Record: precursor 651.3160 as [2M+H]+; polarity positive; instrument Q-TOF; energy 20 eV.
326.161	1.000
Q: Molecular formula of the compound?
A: C17H19N5O2
